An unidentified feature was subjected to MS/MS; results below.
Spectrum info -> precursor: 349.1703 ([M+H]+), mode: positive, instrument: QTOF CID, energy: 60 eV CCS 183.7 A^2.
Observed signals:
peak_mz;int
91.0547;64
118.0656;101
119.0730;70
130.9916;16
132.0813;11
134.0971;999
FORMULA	C17H24N4O2S
SMILES	Cc1ccccc1N1CCN(S(=O)(=O)c2cnn(C(C)C)c2)CC1
